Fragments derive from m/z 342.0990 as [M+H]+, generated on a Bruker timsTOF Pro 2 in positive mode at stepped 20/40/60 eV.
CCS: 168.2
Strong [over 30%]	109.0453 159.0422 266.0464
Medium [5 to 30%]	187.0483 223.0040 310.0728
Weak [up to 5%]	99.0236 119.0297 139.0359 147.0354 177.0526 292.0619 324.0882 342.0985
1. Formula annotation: C13H18F3NO4S
2. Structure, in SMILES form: COCC(O)CN(C)S(=O)(=O)c1ccc(C(F)(F)F)cc1C
